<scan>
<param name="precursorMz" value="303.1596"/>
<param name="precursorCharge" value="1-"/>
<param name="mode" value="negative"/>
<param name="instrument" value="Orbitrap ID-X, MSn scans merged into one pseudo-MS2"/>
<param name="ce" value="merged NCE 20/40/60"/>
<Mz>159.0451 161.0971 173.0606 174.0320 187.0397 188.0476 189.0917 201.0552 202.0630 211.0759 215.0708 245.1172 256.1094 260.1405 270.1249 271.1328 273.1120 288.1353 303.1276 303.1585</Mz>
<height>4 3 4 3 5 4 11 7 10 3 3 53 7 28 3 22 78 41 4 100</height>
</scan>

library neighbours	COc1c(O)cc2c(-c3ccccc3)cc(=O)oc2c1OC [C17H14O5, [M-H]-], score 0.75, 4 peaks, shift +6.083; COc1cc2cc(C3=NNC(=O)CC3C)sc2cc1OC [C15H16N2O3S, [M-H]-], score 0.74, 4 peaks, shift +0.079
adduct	[M-H]-
formula	C18H24O4
class	Lipids and lipid-like molecules > Prenol lipids > Diterpenoids
name	2,6-dihydroxy-7-methoxy-1,1,4a-trimethyl-3,4,10,10a-tetrahydro-2H-phenanthren-9-one
smiles	COc1cc2c(cc1O)C1(C)CCC(O)C(C)(C)C1CC2=O
reported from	Azadirachta indica
